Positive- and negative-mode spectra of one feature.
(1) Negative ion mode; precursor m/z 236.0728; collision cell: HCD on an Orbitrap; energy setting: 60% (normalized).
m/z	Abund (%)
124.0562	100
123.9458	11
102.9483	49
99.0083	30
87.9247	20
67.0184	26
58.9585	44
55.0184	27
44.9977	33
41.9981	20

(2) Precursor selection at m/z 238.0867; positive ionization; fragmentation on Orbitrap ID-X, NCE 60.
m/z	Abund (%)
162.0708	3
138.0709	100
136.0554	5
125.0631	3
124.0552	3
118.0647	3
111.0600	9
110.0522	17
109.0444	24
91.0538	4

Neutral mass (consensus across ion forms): 237.0801 from 236.0728 as [M-H]-; 237.0794 from 238.0867 as [M+H]+
- State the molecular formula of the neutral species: C12H12FNO3
- Product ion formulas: from the [M-H]- precursor, 124.0562 C7H7FN-, 99.0083 C4H3O3-, 67.0184 C4H3O-, 55.0184 C3H3O-, 44.9977 CHO2-
- Propose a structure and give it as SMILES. Cc1cc(N2CC(C(=O)O)CC2=O)ccc1F
